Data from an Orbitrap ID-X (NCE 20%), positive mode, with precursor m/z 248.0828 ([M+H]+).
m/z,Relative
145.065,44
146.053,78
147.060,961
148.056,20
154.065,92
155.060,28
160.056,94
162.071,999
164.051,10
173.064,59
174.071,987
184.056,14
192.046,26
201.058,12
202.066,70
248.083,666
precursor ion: C12H11FN3O2+
formula: C12H10FN3O2
smiles: O=C(O)c1nnn(-c2ccc(F)cc2)c1C1CC1
